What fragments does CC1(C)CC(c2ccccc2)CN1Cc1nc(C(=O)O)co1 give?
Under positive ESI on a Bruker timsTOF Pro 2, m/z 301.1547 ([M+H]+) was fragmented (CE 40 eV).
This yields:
mz: [91.0553, 117.0708, 120.0816, 129.0707, 131.0862, 132.0819, 159.1176, 188.1439]
rel: [14, 74, 14, 6, 6, 17, 38, 100]
Ion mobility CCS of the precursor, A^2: 170.6
